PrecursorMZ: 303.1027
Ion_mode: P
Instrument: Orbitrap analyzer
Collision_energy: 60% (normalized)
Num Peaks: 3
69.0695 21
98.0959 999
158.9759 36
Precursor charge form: [M+H]+
Which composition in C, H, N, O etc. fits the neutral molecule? C14H20Cl2N2O
Structural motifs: methoxy, secondary amine, benzene ring, piperidine, aryl chloride
Proposed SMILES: COc1c(Cl)cc(Cl)cc1CNCC1CCNCC1
Name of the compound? 1-(3,5-dichloro-2-methoxyphenyl)-N-(piperidin-4-ylmethyl)methanamine
